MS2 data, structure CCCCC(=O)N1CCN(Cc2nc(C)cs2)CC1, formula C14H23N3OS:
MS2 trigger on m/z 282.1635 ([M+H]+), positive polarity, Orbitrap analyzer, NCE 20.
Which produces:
BEGIN PEAKS
(99.0915,119)
(112.0214,151)
(128.1068,61)
(155.0635,21)
(183.1491,853)
(198.1058,1000)
(239.1212,22)
(282.1634,801)
END PEAKS
